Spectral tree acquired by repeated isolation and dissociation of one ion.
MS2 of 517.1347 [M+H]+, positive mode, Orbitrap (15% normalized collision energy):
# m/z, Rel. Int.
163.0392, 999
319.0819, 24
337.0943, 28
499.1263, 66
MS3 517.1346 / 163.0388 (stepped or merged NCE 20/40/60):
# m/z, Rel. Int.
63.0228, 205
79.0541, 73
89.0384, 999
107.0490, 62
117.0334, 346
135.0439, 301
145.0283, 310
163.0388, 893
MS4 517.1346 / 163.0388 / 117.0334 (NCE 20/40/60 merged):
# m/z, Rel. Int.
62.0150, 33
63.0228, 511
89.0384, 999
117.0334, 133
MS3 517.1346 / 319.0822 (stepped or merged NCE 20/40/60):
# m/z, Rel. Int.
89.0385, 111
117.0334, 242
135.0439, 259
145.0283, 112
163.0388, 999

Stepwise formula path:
C25H25O12+, minus C16H18O9 gives C9H7O3+, minus CH2O2 gives C8H5O+
C25H25O12+, minus C9H10O5 gives C16H15O7+
{"formula": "C25H24O12", "class": "Organic oxygen compounds > Organooxygen compounds > Alcohols and polyols", "np_class": "Shikimates and Phenylpropanoids > Phenylpropanoids (C6-C3) > Cinnamic acids and derivatives", "smiles": "O=C(C=Cc1ccc(O)c(O)c1)OC1CC(O)(C(=O)O)CC(O)C1OC(=O)C=Cc1ccc(O)c(O)c1"}
